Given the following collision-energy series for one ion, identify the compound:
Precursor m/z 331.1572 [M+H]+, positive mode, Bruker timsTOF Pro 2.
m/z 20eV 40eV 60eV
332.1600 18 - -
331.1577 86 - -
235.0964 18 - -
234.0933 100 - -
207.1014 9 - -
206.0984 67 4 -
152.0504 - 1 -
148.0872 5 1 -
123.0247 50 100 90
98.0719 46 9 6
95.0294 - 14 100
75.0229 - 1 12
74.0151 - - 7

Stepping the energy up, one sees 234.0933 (C13H13FNO2+) lose its lead to 95.0294 (C6H4F+).
- Top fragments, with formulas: 234.0933 C13H13FNO2+; 206.0984 C12H13FNO+; 123.0247 C7H4FO+; 98.0719 C4H8N3+; 95.0294 C6H4F+; 75.0229 C6H3+
- What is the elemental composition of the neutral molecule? C17H19FN4O2
- What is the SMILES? Cn1ccc(NC(=O)C2CCN(C(=O)c3ccc(F)cc3)CC2)n1
- Compound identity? 1-(4-fluorobenzoyl)-N-(1-methyl-1H-pyrazol-3-yl)piperidine-4-carboxamide
